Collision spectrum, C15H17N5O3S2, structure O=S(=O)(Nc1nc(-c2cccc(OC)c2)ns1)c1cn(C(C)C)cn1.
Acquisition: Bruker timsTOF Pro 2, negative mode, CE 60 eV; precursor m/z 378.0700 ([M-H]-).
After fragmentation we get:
strong (>30%): 103.9686 106.0287 213.0455
medium (5-30%): 108.0691 [C6H8N2-] 109.0400 124.0642 169.9905 170.9994
weak (<5%): 87.9730 134.0722 182.9966
Ion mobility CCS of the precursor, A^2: 193.2
